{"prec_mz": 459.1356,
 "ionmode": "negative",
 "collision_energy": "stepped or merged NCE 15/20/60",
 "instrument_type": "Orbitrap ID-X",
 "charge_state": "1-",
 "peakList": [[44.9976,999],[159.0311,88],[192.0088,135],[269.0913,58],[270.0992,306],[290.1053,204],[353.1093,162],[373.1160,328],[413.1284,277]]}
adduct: [M+HCOO]-
candidate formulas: C17H20F6N2O3 (-1.0 ppm), C13H28ClN6O3PS (+1.0 ppm), C10H20F6N8OS (-2.7 ppm); 91 CHNOPSFCl formulas within 5 ppm
formula: C17H20F6N2O3
precursor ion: C18H21F6N2O5-
fragments: 353.1093 C15H15F6N2O-
rdbe: 6
name: flecainide
smiles: O=C(NCC1CCCCN1)c1cc(OCC(F)(F)F)ccc1OCC(F)(F)F
